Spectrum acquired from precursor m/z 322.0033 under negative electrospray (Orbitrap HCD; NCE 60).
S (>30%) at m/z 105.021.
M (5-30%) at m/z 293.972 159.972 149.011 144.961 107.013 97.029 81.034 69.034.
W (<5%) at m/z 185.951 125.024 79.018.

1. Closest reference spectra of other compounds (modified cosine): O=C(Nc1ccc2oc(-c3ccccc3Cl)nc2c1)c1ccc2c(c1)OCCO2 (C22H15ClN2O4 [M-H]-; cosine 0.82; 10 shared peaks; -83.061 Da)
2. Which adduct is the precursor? [M-H]-
3. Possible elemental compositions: C10H11Cl2F4NO2 (+0.9 ppm), C11H3F2N5O5 (+1.1 ppm), C15H11Cl2NO3 (-3.2 ppm), C8H10ClF4N3O2S (-3.9 ppm); 38 CHNOPSFCl formulas within 5 ppm
4. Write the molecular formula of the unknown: C15H11Cl2NO3
5. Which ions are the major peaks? 293.972 C13H6Cl2NO3-; 159.972 C6H4Cl2N-; 149.011 C7H3NO3-; 144.961 C6H3Cl2-; 107.013 C6H3O2-; 105.021 C6H3NO-; 81.034 C5H5O-; 79.018 C5H3O-
6. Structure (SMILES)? O=C(Nc1cc(Cl)cc(Cl)c1)c1ccc2c(c1)OCCO2
